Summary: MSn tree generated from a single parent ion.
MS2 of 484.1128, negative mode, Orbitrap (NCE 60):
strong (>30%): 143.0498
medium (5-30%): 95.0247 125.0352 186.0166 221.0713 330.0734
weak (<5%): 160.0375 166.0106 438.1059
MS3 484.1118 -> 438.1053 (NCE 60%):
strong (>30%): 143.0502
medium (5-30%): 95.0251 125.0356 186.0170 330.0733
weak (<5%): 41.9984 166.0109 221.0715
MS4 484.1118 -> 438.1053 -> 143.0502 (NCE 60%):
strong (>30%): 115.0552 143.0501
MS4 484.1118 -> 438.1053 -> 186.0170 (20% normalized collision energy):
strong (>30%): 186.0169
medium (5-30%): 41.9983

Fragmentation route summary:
C24H17F3N3O5- -(CH2O2)-> C23H15F3N3O3- -(C13H8F3N3O2)-> C10H7O-
C24H17F3N3O5- -(CH2O2)-> C23H15F3N3O3- -(C15H12N2O2)-> C8H3F3NO-
Q: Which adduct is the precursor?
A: [M+HCOO]-
Q: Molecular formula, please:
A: C23H16F3N3O3
Q: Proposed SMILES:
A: O=C(Nc1cccc(C(F)(F)F)c1)c1cccc2cc(Oc3cc(CO)ncn3)ccc12
